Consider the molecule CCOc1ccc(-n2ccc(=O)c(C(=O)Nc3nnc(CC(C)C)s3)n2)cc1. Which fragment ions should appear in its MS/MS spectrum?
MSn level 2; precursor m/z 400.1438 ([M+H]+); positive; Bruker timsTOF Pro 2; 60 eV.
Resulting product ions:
Abundant: m/z 132.0454, 133.0530, 160.0411, 187.0513 [C10H7N2O2+]
Less abundant: m/z 104.0501, 131.0613, 141.0458 [C9H5N2+], 158.0487, 159.0565 [C9H7N2O+], 169.0491, 184.0548 [C7H10N3OS+], 215.0822 [C12H11N2O2+]
Ion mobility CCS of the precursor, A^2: 204.5
